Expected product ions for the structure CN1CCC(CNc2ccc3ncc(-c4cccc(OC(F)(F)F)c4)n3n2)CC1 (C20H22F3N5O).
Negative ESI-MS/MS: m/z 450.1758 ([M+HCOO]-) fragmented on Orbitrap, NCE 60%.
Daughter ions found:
44.9977 85
84.9901 48 CF3O-
165.0455 7
192.0561 26 C12H6N3-
212.0618 3
278.0536 100
